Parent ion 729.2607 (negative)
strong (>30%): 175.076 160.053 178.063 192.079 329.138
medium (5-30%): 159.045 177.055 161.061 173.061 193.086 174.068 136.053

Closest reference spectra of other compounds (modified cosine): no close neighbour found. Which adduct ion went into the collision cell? [M+HCOO]-. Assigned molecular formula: C32H44O16. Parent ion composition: C33H45O18-. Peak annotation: 329.138 C19H21O5-, 192.079 C11H12O3-, 178.063 C10H10O3-, 175.076 C11H11O2-, 160.053 C10H8O2-. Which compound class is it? Lignans, neolignans and related compounds / Lignan glycosides. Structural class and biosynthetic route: Shikimates and Phenylpropanoids > Lignans > Furanoid lignans. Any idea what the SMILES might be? COc1cc(CC2COC(c3ccc(OC4OC(CO)C(O)C(O)C4O)c(OC)c3)C2CO)ccc1OC1OC(CO)C(O)C(O)C1O. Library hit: Clemastanin B. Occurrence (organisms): Sedum sarmentosum. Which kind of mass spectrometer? Orbitrap ID-X. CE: NCE 60.
